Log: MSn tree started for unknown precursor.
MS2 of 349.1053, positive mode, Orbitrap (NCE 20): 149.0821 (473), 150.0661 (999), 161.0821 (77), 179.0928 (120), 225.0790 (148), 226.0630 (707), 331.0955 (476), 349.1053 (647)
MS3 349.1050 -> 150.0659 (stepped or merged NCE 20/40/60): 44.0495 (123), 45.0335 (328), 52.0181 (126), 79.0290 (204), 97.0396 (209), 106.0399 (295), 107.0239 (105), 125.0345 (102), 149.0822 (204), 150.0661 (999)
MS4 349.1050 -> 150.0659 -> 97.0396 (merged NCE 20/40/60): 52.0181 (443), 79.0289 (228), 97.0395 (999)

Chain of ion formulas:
C16H18ClN4O3+ -(C9H10ClNO2)-> C7H8N3O+ -(C3H3N)-> C4H5N2O+
Precursor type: [M+H]+. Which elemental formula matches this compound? C16H17ClN4O3. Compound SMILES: Cc1cc(OCC(=O)NCCNC(=O)c2cnccn2)ccc1Cl. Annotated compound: N-(2-{[(4-chloro-3-methylphenoxy)acetyl]amino}ethyl)pyrazine-2-carboxamide.
